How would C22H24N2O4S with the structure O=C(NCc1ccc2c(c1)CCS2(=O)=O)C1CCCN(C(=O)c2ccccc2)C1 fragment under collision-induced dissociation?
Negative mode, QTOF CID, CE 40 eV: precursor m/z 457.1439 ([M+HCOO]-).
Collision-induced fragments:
Mass|Height|ion
120.046|0.050|C7H6NO-
146.061|0.033|C9H8NO-
188.108|0.152|C12H14NO-
214.124|0.182|C14H16NO-
222.023|0.092|C10H8NO3S-
226.125|0.030|C15H16NO-
278.087|0.090|C14H16NO3S-
347.177|0.293|C22H23N2O2-
411.139|1.000|C22H23N2O4S-
CCS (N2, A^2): 207.2
